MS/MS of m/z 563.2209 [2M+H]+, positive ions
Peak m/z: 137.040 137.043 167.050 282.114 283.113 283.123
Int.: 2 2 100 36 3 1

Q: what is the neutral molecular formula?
C14H16FNO4
Proposed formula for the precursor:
C28H33F2N2O8+
Interpreted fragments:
167.050 C9H8FO2+
Candidate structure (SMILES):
COCc1cc(C(=O)N(CC(=O)O)C2CC2)ccc1F
Instrument:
Bruker timsTOF Pro 2
Collision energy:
stepped 20/40/60 eV
Collision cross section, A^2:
219.0
